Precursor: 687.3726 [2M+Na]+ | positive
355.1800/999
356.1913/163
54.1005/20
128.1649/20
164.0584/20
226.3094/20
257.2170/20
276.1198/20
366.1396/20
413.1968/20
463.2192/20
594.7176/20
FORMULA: C16H26F2N2O3
SMILES: NC(=O)CC1CCCN(C(=O)C(F)(F)C2(O)CCCCC2)CC1
INSTRUMENT: Bruker timsTOF Pro 2
COLLISION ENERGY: 20 eV
CCS: 231.8
